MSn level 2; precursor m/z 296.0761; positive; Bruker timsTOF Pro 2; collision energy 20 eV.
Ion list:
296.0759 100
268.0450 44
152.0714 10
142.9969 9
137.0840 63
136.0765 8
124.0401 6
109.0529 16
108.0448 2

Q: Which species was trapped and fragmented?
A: [M+H]+
Q: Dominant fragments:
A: 268.0450 C12H11FNO3S+; 142.9969 C6H4FOS+; 137.0840 C8H11NO+
Q: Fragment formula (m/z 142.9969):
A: C6H4FOS+
Q: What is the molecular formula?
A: C14H14FNO3S
Q: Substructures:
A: benzene ring, pyridine, aryl fluoride
Q: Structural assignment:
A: CCOc1cccc(CS(=O)(=O)c2ccccc2F)n1
